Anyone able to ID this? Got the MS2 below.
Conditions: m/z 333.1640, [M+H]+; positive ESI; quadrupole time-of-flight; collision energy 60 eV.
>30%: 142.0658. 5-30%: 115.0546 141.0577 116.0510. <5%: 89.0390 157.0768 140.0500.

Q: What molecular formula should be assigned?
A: C18H24N2O2S
Q: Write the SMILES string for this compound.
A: CN(Cc1cccc2cccnc12)C1CCCCC1S(C)(=O)=O
